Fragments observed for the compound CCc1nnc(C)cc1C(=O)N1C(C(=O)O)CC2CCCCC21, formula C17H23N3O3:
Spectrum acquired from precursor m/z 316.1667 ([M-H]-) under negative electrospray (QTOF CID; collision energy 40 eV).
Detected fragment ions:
**TALL, 30-100%** 121.0768 [C7H9N2-]
**MEDIUM, 5-30%** 176.1077 / 188.0830 [C10H10N3O-] / 242.1651 [C15H20N3-] / 270.1621 [C16H20N3O-]
**SHORT, 0-5%** 150.0920 [C9H12NO-] / 272.1769 [C16H22N3O-]
CCS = 177.4
